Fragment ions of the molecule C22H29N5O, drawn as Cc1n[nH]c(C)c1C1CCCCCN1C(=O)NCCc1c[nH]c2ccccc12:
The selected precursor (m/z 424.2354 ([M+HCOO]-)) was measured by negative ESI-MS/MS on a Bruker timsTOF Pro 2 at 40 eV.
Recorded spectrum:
379.238|0.025 C22H29N5O-; 378.228|0.884 C22H28N5O-; 235.156|0.135 C12H19N4O-; 218.130|0.298 C12H16N3O-; 159.093|1.000 C10H11N2-
CCS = 199.5
